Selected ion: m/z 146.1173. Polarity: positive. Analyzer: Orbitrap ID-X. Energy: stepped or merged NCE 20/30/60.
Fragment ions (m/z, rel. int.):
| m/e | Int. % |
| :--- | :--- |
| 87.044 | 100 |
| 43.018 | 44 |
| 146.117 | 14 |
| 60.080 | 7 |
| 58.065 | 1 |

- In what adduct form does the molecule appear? [M]+
- Determine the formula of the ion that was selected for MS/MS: C7H16NO2+
- Assign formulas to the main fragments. 87.044 C4H7O2+, 60.080 C3H10N+, 43.018 C2H3O+
- Fragment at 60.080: C3H10N+
- What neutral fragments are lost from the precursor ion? C3H9N (trimethylamine) to 87.044
- Characteristic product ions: 60.080 = protonated trimethylamine
- Which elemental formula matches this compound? C7H16NO2+
- Any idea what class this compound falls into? Quaternary ammonium salts
- What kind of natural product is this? Fatty acids > Fatty esters > Wax monoesters
- Structural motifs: ester, quaternary ammonium
- Resolved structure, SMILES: CC(=O)OCC[N+](C)(C)C
- Name: acetylcholine
